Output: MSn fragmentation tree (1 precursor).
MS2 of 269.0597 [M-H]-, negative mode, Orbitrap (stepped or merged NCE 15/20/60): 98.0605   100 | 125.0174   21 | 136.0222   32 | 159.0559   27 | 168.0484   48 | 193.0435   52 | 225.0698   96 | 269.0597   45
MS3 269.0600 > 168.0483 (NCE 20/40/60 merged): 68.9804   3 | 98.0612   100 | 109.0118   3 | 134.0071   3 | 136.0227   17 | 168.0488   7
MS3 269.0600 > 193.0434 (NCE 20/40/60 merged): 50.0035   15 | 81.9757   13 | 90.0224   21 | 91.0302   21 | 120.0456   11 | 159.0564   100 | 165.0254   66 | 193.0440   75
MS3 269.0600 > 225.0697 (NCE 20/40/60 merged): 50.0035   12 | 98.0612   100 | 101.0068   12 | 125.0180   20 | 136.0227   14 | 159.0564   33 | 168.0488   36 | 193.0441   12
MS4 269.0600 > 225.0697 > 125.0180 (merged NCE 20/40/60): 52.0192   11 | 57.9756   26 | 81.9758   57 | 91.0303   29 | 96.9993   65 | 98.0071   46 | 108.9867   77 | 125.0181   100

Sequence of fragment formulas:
C11H13N2O4S- -(C2H4O3)-> C9H9N2OS-
C11H13N2O4S- -(CO2)-> C10H13N2O2S- -(C5H8O2)-> C5H5N2S-
Question: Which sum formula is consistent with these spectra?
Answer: C11H14N2O4S
Question: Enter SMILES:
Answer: O=C(O)C1(C(=O)N(C)Cc2csnc2OC)CC1
